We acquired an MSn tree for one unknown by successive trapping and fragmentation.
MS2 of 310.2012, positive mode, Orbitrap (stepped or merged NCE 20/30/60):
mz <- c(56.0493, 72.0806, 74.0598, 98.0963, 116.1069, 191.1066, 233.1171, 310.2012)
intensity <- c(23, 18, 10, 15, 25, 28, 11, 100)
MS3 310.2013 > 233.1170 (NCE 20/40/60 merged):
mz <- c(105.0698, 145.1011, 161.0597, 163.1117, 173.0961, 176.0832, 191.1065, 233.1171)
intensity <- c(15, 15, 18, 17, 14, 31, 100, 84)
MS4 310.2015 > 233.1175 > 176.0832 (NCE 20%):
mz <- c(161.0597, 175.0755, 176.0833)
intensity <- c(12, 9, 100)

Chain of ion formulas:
C17H28NO4+ -(C3H11NO)-> C14H17O3+ -(C3H5O)-> C11H12O2+
Which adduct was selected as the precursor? [M+H]+
Molecular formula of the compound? C17H27NO4
Best-matching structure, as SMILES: CC(=O)Oc1c(C)cc(OCC(O)CNC(C)C)c(C)c1C
Compound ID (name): Metipranolol
